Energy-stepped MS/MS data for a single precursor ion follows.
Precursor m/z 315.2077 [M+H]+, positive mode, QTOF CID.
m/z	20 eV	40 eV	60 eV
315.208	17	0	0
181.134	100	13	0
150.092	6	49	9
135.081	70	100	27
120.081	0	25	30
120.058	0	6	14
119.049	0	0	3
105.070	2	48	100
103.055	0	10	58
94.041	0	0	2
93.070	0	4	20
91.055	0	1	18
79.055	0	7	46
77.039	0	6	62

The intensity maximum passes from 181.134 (C10H17N2O+) at low energy to 105.070 (C8H9+) at high energy.
fragments	181.134 C10H17N2O+; 150.092 C9H12NO+; 135.081 C9H11O+; 120.081 C8H10N+; 120.058 C8H8O+; 105.070 C8H9+; 103.055 C8H7+; 93.070 C7H9+
formula	C19H26N2O2
smiles	COc1ccccc1C(C)N(C)Cc1ncc(C)c(OC)c1C
